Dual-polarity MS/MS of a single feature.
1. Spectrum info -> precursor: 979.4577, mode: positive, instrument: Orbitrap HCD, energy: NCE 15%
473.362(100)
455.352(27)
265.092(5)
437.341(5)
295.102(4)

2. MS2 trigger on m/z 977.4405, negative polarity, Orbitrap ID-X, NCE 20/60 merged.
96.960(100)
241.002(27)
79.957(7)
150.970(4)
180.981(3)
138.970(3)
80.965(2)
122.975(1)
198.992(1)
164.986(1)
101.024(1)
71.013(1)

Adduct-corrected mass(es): 978.4504 from 979.4577 as [M+H]+; 978.4478 from 977.4405 as [M-H]-.
Molecular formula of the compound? C46H74O20S. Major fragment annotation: from the [M+H]+ precursor, 473.362 C30H49O4+; 455.352 C30H47O3+; 437.341 C30H45O2+. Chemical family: Lipids and lipid-like molecules > Prenol lipids. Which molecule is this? Bacopaside I. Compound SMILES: CC(C)=CC1COC23CC4(CO2)C(CCC2C5(C)CCC(OC6OCC(O)C(OC7OC(COS(=O)(=O)O)C(O)C(O)C7O)C6OC6OC(CO)C(O)C6O)C(C)(C)C5CCC24C)C3C1(C)O.
